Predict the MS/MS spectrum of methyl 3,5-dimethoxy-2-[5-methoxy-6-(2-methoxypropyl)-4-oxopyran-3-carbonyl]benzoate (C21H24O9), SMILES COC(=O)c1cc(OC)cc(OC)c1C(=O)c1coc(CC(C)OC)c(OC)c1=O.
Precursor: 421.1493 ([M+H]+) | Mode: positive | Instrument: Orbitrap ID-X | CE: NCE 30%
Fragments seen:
above 30% of base peak: 59.0492 [C3H7O+],243.0866 | 5-30%: 167.0343 [C8H7O4+],193.0500 [C10H9O4+],225.0763 [C11H13O5+],303.0868 [C16H15O6+],331.0818 [C17H15O7+],389.1236 [C20H21O8+]
